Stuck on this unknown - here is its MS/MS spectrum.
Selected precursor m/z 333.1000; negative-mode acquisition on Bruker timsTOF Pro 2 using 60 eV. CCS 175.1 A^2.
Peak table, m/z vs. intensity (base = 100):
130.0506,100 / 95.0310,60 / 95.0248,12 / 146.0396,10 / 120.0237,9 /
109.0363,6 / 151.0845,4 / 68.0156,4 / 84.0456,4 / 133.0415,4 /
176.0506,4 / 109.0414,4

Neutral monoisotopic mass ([M-H]-): 333.1000 + 1.0073 = 334.1073 Da
79 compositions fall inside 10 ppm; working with C15H15FN4O4 (-1.4 ppm; RDBE 10).
Observed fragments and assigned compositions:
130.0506 C5H8NO3-, loss of C10H6FN3O
95.0310 C6H4F-, loss of C9H10N4O4
95.0248 C4H3N2O-, loss of C11H11FN2O3
84.0456 C4H6NO-, loss of C11H8FN3O3
Record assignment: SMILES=O=C(O)C1CN(C(=O)c2cn(Cc3cccc(F)c3)nn2)CCO1; formula=C15H15FN4O4
